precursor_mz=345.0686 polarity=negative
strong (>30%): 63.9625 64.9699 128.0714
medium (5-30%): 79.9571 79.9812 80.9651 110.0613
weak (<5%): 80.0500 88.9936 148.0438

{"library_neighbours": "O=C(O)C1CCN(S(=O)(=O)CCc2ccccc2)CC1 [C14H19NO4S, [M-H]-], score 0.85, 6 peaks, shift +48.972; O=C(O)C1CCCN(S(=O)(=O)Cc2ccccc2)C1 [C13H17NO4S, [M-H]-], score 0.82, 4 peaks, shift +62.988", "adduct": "[M-H]-", "formula": "C14H19ClN2O4S", "fragments": "128.0714 C6H10NO2-; 64.9699 HO2S-; 63.9625 O2S-", "groups": "carboxylic acid, sulfonamide, benzene ring, piperidine, aryl chloride", "smiles": "CN(Cc1cccc(Cl)c1)S(=O)(=O)N1CCC(C(=O)O)CC1", "name": "1-{[(3-chlorophenyl)methyl](methyl)sulfamoyl}piperidine-4-carboxylic acid", "instrument": "Bruker timsTOF Pro 2", "collision_energy": "60 eV", "ccs": "178.2"}
